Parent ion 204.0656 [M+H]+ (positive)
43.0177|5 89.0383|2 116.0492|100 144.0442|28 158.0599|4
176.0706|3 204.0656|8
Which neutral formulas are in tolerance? C11H9NO3 (+0.4 ppm), C9H11F2NS (+1.5 ppm), C6H12F3NOS (-4.2 ppm); 4 CHNOPSFCl formulas within 5 ppm
State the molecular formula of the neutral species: C11H9NO3
Elucidated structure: c1(C(=O)O)nc(-c2ccccc2)oc1C
MS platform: Orbitrap ID-X
CE: NCE 45
